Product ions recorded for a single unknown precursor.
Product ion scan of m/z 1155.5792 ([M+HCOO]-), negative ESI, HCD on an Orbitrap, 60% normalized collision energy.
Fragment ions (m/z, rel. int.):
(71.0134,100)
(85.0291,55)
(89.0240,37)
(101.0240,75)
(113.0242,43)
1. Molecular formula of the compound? C53H90O24
2. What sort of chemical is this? Steroids and steroid derivatives / Steroidal glycosides
3. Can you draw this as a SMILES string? CC(CCC(OC1OCC(O)C(O)C1O)C(C)(C)OC1OC(CO)C(O)C(O)C1O)C1CCC2(C)C3C(O)CC4C(C)(C)C(OC5OC(CO)C(OC6OC(CO)C(O)C(O)C6O)C(O)C5O)CC(O)C45CC35CCC12C
